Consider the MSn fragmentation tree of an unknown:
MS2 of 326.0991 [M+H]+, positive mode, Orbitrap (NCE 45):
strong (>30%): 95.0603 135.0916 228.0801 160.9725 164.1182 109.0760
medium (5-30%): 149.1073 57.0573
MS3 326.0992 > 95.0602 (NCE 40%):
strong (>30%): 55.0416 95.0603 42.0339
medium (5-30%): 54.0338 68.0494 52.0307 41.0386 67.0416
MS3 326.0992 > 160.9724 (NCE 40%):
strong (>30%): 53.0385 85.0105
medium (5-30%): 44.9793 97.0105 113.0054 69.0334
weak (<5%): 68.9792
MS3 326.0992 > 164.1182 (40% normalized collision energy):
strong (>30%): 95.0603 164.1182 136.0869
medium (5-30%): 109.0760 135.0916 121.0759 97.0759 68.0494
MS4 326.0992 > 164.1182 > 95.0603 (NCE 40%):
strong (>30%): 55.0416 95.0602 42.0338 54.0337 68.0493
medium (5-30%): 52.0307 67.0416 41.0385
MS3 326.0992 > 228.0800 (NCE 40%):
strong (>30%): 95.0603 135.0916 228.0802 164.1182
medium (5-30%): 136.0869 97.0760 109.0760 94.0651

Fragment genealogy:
C14H20N3O2S2+ -(C9H13NO2S2)-> C5H7N2+
C14H20N3O2S2+ -(C9H15N3)-> C5H5O2S2+
C14H20N3O2S2+ -(C5H6O2S2)-> C9H14N3+ -(C4H7N)-> C5H7N2+
C14H20N3O2S2+ -(C5H6S)-> C9H14N3O2S+
Question: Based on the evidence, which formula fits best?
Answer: C14H19N3O2S2
Question: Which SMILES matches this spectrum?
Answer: Cc1ccc(S(=O)(=O)N2CCCC(c3ccn(C)n3)C2)s1
